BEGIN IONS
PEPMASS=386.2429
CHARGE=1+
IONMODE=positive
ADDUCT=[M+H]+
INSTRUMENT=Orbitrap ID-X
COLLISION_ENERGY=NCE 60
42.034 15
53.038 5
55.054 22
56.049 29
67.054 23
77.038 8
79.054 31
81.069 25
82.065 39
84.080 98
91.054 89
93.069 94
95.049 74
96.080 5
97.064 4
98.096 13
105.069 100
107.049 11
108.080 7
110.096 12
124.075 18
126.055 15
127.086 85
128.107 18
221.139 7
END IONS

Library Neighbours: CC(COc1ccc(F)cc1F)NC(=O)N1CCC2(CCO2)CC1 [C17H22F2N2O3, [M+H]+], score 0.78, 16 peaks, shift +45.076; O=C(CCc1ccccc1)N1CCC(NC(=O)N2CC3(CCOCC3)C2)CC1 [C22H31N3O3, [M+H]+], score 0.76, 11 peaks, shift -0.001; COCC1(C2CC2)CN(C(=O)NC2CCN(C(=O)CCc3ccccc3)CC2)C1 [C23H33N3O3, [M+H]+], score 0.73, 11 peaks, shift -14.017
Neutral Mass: 385.2365
Candidate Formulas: C22H34ClF2N (+2.2 ppm), C22H31N3O3 (-2.4 ppm), C15H36FN5OS2 (+2.8 ppm), C17H34F3N3OS (-4.8 ppm), C16H37Cl2N5O (-4.9 ppm); 22 CHNOPSFCl formulas within 5 ppm
Formula: C22H31N3O3
Rdbe: 9
Smiles: O1CCC12CCN(C(=O)NC1CCN(C(=O)CCc3ccccc3)CC1)CC2
